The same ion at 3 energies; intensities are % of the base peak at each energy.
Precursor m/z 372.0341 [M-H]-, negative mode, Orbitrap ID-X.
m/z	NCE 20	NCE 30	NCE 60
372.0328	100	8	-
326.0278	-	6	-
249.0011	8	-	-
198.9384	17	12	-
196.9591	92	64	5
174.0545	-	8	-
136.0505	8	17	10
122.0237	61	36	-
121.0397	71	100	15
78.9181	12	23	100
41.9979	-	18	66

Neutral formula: C17H16BrN3O2
Report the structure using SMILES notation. CCC1=NN(C(=O)c2ccncc2)C(O)(c2ccc(Br)cc2)C1
